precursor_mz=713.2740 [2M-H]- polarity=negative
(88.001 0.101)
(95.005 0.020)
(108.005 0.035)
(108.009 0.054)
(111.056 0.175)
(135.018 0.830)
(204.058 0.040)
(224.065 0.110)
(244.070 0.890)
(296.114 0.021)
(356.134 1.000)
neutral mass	357.1413
formula	C15H18F3N5O2
rdbe	8
smiles	CCn1cc(OC2CCCC2NC(=O)c2[nH]ncc2C(F)(F)F)cn1
instrument	Bruker timsTOF Pro 2
collision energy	60 eV
ccs	246.0
